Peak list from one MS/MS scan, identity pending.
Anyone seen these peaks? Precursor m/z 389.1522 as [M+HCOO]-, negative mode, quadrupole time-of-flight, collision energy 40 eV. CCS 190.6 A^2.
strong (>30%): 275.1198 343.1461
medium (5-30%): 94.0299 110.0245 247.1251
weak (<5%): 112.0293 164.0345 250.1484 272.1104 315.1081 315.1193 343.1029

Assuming [M+HCOO]-, subtracting the adduct gives 389.1522 - 44.9982 = 344.1540 Da for the neutral.
Neutral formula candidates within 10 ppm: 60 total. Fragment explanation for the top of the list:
C19H21FN2O3 +1.1 ppm, 99%
C11H20N8O5 -4.8 ppm, 100%
C17H18F2N6 -6.1 ppm, 100%
Fragment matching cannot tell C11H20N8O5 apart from C19H21FN2O3; the correct formula is C19H21FN2O3 (+1.1 ppm, RDBE 10).
So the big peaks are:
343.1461 C19H20FN2O3-, loss of formic acid from the adduct (CH2O2)
275.1198 C15H16FN2O2-, loss of C5H6O3
247.1251 C14H16FN2O-, loss of C6H6O4
110.0245 C5H4NO2-, loss of C15H18FNO3
94.0299 C5H4NO-, loss of C15H18FNO4
Pretty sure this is CC(NC(=O)c1ccoc1)C(=O)NC(c1ccc(F)cc1)C1CCC1 - formula checks out as C19H21FN2O3.
